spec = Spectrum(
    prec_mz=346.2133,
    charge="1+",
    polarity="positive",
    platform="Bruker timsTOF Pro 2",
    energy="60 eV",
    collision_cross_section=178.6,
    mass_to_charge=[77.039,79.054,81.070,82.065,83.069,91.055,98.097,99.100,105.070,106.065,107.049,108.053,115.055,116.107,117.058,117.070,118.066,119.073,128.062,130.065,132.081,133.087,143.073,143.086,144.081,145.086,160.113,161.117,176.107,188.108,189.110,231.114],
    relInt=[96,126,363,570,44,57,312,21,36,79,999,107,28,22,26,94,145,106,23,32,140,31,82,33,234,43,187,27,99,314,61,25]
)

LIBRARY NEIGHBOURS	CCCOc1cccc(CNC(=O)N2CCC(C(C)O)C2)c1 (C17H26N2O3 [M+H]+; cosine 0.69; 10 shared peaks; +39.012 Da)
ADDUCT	[M+H]+
CANDIDATE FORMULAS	C19H27N3O3 (+2.3 ppm), C9H25F2N9O3 (+3.4 ppm), C17H24FN7 (-4.9 ppm), C19H30ClF2N (+7.4 ppm), C17H26F3N3O (+9.3 ppm); 26 CHNOPSFCl formulas within 10 ppm
FORMULA	C19H27N3O3
GROUPS	lactam, alcohol, urea, benzene ring
SMILES	O=C(NCc1ccc(N2CCCCC2=O)cc1)NC1CCCCC1O
NAME	3-(2-hydroxycyclohexyl)-1-{[4-(2-oxopiperidin-1-yl)phenyl]methyl}urea
